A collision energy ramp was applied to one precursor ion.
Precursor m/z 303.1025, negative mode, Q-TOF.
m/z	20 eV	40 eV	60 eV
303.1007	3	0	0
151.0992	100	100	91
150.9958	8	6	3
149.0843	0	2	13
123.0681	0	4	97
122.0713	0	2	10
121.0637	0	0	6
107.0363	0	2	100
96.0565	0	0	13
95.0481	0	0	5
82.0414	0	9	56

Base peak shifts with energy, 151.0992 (C7H11N4-) first, then 107.0363 (C4H3N4-) at the top of the ramp.
{"adduct": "[M-H]-", "fragments": "151.0992 C7H11N4-; 123.0681 C5H7N4-; 107.0363 C4H3N4-; 96.0565 C4H6N3-; 82.0414 C3H4N3-", "formula": "C15H17ClN4O", "smiles": "Cc1nc(C2CCCN2C(=O)Cc2ccc(Cl)cc2)n[nH]1", "name": "2-(4-chlorophenyl)-1-[(2S)-2-(5-methyl-1H-1,2,4-triazol-3-yl)pyrrolidin-1-yl]ethan-1-one"}
